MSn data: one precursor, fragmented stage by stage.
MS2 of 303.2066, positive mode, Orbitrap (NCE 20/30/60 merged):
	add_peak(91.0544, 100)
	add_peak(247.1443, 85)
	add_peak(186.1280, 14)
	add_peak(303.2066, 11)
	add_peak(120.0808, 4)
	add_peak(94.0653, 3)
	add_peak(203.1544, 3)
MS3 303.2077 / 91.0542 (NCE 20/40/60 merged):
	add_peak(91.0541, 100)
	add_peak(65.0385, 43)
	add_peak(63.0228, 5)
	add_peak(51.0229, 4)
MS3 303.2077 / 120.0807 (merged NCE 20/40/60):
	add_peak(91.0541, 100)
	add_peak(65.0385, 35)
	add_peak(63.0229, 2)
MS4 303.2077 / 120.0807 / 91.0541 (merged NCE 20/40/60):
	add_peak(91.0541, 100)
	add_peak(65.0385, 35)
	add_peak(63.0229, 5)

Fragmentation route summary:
C18H27N2O2+, minus C11H20N2O2 gives C7H7+
C18H27N2O2+, minus C10H17NO2 gives C8H10N+, minus CH3N gives C7H7+
{"adduct": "[M+H]+", "formula": "C18H26N2O2", "smiles": "CC(C)(C)OC(=O)NC1CN(Cc2ccccc2)CC12CC2"}
